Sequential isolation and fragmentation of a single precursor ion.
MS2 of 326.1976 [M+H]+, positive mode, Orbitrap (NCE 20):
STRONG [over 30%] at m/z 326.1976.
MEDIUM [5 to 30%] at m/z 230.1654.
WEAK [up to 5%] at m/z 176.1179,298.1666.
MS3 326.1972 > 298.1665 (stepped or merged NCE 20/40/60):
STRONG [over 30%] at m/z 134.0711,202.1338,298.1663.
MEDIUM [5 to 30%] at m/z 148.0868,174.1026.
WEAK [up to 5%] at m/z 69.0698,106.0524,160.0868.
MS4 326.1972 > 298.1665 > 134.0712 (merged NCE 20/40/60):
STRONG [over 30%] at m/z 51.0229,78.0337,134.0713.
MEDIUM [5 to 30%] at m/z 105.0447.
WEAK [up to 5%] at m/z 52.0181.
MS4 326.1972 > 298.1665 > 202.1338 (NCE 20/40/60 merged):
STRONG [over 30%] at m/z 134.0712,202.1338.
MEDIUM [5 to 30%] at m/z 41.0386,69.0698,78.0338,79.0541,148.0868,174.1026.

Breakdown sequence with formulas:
C18H24N5O+ -(C2H4)-> C16H20N5O+ -(C9H12N2O)-> C7H8N3+
C18H24N5O+ -(C2H4)-> C16H20N5O+ -(C4H4N2O)-> C12H16N3+
What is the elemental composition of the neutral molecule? C18H23N5O
Assigned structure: c1cnc(OCC2CCN(c3cc(C4CCC4)ncn3)CC2)cn1
Common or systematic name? 4-cyclobutyl-6-{4-[(pyrazin-2-yloxy)methyl]piperidin-1-yl}pyrimidine
